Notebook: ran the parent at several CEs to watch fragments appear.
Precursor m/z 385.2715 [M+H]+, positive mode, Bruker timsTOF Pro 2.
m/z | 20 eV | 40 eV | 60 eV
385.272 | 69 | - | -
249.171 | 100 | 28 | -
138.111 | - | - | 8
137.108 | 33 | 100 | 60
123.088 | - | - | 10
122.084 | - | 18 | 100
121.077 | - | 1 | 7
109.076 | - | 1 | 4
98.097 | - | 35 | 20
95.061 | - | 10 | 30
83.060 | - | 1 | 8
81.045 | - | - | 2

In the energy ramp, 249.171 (C13H21N4O+) starts as the base peak and 122.084 (C7H10N2+) ends as it.
Neutral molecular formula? C21H32N6O. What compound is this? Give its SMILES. CC(=O)N(Cc1cncnc1)C1CCCN(Cc2c[nH]nc2C(C)(C)C)CC1.
